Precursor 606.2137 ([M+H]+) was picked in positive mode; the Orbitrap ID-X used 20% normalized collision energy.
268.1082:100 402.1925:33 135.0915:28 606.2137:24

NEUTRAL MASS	605.2050
FORMULA	C32H27F4N5O3
SMILES	CCOc1ccc(-n2c(C(C)N(Cc3cccnc3)C(=O)Cc3ccc(F)c(C(F)(F)F)c3)nc3ncccc3c2=O)cc1
